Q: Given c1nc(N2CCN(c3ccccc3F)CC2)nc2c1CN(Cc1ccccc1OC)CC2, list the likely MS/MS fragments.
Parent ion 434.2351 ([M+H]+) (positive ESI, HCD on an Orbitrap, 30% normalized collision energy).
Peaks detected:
434.2345 Th / 197, 391.1927 Th / 115, 312.1618 Th / 182, 299.1669 Th / 55, 285.1512 Th / 290, 283.1358 Th / 39, 121.0646 Th / 999, 93.0697 Th / 31, 91.0541 Th / 29
